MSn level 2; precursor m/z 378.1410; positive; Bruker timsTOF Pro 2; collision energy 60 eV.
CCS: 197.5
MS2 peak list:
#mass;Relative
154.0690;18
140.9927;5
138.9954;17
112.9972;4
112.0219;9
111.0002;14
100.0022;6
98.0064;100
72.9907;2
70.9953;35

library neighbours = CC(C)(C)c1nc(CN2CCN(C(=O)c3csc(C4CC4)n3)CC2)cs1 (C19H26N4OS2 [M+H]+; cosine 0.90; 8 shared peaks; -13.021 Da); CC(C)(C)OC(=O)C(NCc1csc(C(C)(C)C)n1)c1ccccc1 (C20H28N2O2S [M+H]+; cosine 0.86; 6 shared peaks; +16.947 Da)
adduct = [M+H]+
candidate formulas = C19H24ClN3OS (+2.3 ppm), C24H21ClFN (-2.5 ppm), C13H26ClF2N3O3S (-3.8 ppm), C11H23Cl2F2N7O (+7.4 ppm), C16H24FNO6S (+7.7 ppm); 102 CHNOPSFCl formulas within 10 ppm
formula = C19H24ClN3OS
smiles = CC(C)(C)c1nc(CN2CCN(C(=O)c3ccc(Cl)cc3)CC2)cs1
